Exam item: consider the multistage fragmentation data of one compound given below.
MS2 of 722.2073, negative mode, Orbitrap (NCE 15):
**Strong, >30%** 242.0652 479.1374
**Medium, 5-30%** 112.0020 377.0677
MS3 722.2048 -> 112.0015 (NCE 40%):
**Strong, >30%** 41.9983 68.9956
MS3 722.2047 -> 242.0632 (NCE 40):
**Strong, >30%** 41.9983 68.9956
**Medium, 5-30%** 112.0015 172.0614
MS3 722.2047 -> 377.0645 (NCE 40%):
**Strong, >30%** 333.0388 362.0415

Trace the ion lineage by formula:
C34H35F3NO13- -(C32H34O12)-> C2HF3NO-
ADDUCT: [M-H]-
FORMULA: C34H36F3NO13
CLASS: Phenylpropanoids and polyketides / Anthracyclines
SMILES: CCCCC(=O)OCC(=O)C1(O)Cc2c(O)c3c(c(O)c2C(OC2CC(NC(=O)C(F)(F)F)C(O)C(C)O2)C1)C(=O)c1c(OC)cccc1C3=O
NAME: Valrubicin
